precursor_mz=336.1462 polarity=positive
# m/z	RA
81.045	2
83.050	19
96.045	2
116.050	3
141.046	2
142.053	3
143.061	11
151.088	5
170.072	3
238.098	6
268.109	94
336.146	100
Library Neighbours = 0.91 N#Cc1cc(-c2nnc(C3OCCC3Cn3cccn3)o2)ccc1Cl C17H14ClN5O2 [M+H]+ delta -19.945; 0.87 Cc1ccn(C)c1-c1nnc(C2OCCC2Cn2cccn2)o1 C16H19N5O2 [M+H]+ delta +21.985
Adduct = [M+H]+
Candidate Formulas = C18H17N5O2 (+2.1 ppm), C18H25NOS2 (+3.5 ppm), C10H24F2N3O5P (-9.7 ppm); 50 CHNOPSFCl formulas within 10 ppm
Formula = C18H17N5O2
Precursor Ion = C18H18N5O2+
Fragments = 268.109 C15H14N3O2+, 143.061 C9H7N2+, 83.050 C5H7O+
Smiles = Cc1c(C#N)cccc1-c1nnc(C2OCCC2Cn2cccn2)o1
Instrument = Bruker timsTOF Pro 2
Collision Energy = 20/40/60 eV combined
Ccs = 184.4
